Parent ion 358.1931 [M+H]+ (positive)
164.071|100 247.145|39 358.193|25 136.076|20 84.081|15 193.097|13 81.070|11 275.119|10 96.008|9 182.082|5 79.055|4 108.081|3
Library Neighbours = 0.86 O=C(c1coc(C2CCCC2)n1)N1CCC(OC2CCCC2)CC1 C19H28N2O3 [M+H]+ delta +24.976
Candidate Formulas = C12H26ClF2N7O (+0.8 ppm), C20H24FN3O2 (+1.6 ppm), C15H25ClFN7 (+4.0 ppm), C18H32NO2PS (-9.3 ppm); 48 CHNOPSFCl formulas within 10 ppm
Formula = C20H24FN3O2
Fragments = 247.145 C14H19N2O2+; 164.071 C9H10NO2+; 136.076 C8H10NO+
Diagnostic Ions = 84.081 = tetrahydropyridinium (piperidine type)
Smiles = O=C(c1coc(C2CCCC2)n1)N1CCC(Nc2ccc(F)cc2)CC1
Instrument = Bruker timsTOF Pro 2
Collision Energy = 20/40/60 eV combined
Ccs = 188.1
